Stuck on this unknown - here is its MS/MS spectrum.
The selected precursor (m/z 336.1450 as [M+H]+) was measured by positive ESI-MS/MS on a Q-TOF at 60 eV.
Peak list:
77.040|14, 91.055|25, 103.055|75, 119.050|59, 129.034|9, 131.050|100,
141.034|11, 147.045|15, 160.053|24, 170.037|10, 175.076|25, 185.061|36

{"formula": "C17H21NO6", "smiles": "COCCN(CC(=O)O)C(=O)C1CC1c1ccc2c(c1)OCCO2"}
